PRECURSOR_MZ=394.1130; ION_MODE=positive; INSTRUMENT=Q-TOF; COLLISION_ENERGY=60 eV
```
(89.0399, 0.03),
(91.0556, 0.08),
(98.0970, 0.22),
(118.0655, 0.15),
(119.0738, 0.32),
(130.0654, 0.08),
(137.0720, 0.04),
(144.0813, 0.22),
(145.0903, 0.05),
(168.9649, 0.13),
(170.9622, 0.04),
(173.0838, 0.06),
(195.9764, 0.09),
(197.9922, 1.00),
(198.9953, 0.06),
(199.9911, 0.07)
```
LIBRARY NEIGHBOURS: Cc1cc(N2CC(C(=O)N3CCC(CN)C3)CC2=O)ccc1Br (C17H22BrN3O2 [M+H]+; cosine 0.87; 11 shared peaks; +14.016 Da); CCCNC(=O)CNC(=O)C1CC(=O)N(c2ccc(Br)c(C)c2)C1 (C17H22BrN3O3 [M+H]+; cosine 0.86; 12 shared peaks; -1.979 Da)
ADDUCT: [M+H]+
FORMULA: C18H24BrN3O2
FRAGMENTS: 197.9922 C8H9BrN+, 119.0738 C8H9N+, 98.0970 C6H12N+
SMILES: Cc1cc(N2CC(C(=O)N3CCC(N)CC3C)CC2=O)ccc1Br
